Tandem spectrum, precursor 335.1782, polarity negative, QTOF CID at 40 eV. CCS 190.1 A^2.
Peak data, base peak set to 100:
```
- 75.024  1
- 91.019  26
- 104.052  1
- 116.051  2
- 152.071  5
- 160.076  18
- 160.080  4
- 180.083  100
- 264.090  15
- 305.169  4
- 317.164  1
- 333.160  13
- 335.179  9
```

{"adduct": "[M-H]-", "neutral_mass": "336.1849", "formula": "C18H25FN2O3", "smiles": "O=C(NC(CO)C1CCCC1)c1ccc(N2CCOCC2)c(F)c1", "name": "N-(1-cyclopentyl-2-hydroxyethyl)-3-fluoro-4-(morpholin-4-yl)benzamide"}
